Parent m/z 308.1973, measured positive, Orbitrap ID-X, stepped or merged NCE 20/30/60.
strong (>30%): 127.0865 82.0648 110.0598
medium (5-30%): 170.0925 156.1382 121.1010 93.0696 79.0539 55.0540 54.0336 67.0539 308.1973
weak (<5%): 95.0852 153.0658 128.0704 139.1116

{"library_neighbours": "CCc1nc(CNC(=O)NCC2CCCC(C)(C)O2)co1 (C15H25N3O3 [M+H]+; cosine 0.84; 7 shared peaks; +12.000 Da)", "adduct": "[M+H]+", "neutral_mass": "307.1896", "formula": "C16H25N3O3", "groups": "urea", "name": "3-[(2-ethyl-1,3-oxazol-4-yl)methyl]-1-{1-oxaspiro[4.5]decan-4-yl}urea", "smiles": "CCc1nc(CNC(=O)NC2CCOC23CCCCC3)co1"}
